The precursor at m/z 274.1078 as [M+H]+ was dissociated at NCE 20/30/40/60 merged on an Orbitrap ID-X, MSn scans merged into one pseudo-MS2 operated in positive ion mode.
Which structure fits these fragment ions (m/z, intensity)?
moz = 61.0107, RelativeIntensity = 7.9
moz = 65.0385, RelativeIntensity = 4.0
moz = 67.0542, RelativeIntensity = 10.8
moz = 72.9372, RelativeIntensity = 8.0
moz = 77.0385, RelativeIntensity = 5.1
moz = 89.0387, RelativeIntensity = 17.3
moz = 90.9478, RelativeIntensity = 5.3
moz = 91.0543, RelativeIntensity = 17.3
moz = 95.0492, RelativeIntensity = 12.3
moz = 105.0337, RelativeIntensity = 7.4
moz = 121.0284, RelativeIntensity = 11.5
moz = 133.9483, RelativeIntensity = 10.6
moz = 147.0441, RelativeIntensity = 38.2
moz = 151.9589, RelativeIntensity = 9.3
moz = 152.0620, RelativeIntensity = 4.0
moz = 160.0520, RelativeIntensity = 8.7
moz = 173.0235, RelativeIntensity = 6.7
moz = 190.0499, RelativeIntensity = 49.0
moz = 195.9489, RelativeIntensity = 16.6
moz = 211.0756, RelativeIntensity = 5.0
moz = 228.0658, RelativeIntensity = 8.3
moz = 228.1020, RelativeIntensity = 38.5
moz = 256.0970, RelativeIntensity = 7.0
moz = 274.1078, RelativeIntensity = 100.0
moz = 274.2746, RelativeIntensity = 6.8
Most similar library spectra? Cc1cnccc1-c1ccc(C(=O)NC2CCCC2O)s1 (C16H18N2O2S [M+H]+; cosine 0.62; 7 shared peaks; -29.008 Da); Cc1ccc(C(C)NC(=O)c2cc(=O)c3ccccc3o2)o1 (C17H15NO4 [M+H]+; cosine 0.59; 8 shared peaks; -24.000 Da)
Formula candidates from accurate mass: C15H15NO4 (+1.5 ppm), C13H17F2NOS (+2.3 ppm), C8H12F5N5 (-2.8 ppm), C16H11N5 (-3.4 ppm); 12 CHNOPSFCl formulas within 5 ppm
Neutral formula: C15H15NO4
Can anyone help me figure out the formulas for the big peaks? 228.1020 C14H14NO2+; 190.0499 C10H8NO3+; 147.0441 C9H7O2+
Any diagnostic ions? 77.0385 = phenyl
Structural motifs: amide; alcohol; benzene ring
Identified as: N-[(1-hydroxycyclobutyl)methyl]-4-oxo-4H-chromene-2-carboxamide
Structural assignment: O=C(NCC1(O)CCC1)c1cc(=O)c2ccccc2o1
